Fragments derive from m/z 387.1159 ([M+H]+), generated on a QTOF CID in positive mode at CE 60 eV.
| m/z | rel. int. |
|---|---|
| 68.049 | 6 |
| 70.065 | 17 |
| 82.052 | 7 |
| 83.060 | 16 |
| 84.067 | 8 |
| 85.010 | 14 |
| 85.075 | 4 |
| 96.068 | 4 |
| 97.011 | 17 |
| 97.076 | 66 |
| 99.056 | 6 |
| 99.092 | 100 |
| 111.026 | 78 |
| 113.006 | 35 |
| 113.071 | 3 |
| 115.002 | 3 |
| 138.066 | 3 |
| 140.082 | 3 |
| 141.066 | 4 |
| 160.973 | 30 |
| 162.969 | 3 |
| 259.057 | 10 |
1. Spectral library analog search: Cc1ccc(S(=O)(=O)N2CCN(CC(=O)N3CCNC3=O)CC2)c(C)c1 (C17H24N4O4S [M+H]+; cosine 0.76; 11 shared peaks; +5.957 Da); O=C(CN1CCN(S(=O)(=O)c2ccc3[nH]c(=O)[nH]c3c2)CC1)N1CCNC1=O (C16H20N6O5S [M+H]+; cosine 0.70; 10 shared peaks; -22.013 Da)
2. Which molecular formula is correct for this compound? C15H22N4O4S2
3. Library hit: 3-cyclopropyl-1-(2-{4-[(5-methylthiophen-2-yl)sulfonyl]piperazin-1-yl}acetyl)urea
4. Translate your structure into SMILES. Cc1ccc(S(=O)(=O)N2CCN(CC(=O)NC(=O)NC3CC3)CC2)s1
